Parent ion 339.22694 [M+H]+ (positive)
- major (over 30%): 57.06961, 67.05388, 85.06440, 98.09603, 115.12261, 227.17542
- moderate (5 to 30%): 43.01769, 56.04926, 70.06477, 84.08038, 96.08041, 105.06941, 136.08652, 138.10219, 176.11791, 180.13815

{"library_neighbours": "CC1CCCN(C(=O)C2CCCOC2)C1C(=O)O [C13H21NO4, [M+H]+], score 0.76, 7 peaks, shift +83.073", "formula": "C18H30N2O4", "fragments": "115.12261 C6H15N2+; 98.09603 C6H12N+; 85.06440 C5H9O+; 67.05388 C5H7+; 57.06961 C4H9+", "smiles": "C1OCCCC1C(=O)N1CCC(C)(CNC(=O)C2CCCOC2)C1", "instrument": "Orbitrap ID-X", "collision_energy": "60% (normalized)"}
